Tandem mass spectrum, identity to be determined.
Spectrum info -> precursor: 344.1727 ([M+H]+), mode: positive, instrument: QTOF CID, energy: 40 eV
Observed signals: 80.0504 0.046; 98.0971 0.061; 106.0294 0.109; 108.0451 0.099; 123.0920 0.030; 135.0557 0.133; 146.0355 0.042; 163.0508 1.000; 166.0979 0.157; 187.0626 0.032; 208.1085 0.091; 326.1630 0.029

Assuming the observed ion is [M+H]+, M is 344.1727 - 1.0073 = 343.1654 Da.
42 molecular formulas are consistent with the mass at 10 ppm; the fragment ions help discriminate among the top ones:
C14H22FN5O4 -0.5 ppm, 100%
C17H21N5O3 +2.9 ppm, 100%
C11H22N9O2P +5.9 ppm, 100%
Tied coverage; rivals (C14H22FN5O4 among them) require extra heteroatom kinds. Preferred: C17H21N5O3, +2.9 ppm, RDBE 10.
Fragment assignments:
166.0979 C8H12N3O+, loss of C9H10N2O2
163.0508 C8H7N2O2+, loss of C9H15N3O
135.0557 C7H7N2O+, loss of C10H15N3O2
108.0451 C6H6NO+, loss of C11H16N4O2
106.0294 C6H4NO+, loss of C11H18N4O2
Parts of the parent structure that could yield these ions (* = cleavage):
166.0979 *c1nc(C2CCCCCN2*)no1
163.0508 *C(=O)c1ccc(C(=O)NC)nc1
135.0557 *c1ccc(C(=O)NC)nc1
The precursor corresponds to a C17H21N5O3 species with structure CNC(=O)c1ccc(C(=O)N2CCCCCC2c2noc(C)n2)cn1.
